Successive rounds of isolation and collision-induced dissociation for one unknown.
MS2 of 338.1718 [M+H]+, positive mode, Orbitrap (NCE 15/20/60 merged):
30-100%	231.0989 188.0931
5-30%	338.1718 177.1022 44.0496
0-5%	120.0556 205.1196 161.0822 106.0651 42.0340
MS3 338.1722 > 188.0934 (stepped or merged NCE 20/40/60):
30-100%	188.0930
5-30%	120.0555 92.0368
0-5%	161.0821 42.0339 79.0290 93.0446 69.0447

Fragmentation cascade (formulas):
C17H20N7O+ -(C8H10N2O)-> C9H10N5+
Formula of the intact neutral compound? C17H19N7O. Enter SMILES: Cc1ccc(NC(=O)NCCNc2ccc(-n3cccn3)nn2)cc1.
